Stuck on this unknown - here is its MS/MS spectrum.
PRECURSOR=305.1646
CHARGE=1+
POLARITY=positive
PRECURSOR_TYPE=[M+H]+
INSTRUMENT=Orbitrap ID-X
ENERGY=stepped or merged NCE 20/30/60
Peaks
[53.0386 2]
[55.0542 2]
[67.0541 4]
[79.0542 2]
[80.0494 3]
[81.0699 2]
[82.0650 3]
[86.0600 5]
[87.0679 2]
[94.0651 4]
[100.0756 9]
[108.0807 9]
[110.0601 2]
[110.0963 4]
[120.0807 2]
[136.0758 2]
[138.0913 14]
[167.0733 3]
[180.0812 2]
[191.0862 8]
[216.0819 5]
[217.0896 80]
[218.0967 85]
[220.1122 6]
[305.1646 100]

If [M+H]+ is correct, the neutral compound is 305.1646 - 1.0073 = 304.1573 Da.
Searched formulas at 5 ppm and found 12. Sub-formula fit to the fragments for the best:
C10H18F2N8O +0.5 ppm, 100%
C20H20N2O -0.8 ppm, 100%
C12H24N4O3S +1.4 ppm, 97%
Parsimony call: C20H20N2O (-0.8 ppm, RDBE 12) beats C10H18F2N8O, which covers the fragments equally but needs more heteroatom kinds.
Main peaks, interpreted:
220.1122 C16H14N+, loss of C4H7NO
218.0967 C16H12N+, loss of morpholine (C4H9NO)
217.0896 C16H11N+, loss of C4H10NO
216.0819 C16H10N+, loss of C4H11NO
138.0913 C8H12NO+, loss of C12H9N
108.0807 C7H10N+, loss of C13H11NO
100.0756 C5H10NO+, loss of C15H11N; methylene-morpholinium
86.0600 C4H8NO+, loss of C16H13N
67.0541 C5H7+, loss of C15H14N2O
Substructure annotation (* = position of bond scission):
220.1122 *CC#CCn1c2ccccc2c2ccccc21
218.0967 *CC#CCn1c2ccccc2c2ccccc21
217.0896 *CC#CCn1c2ccccc2c2ccccc21
216.0819 *CC#CCn1c2ccccc2c2ccccc21
Conclusion: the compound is c1cccc2c3ccccc3n(CC#CCN3CCOCC3)c12, formula C20H20N2O.
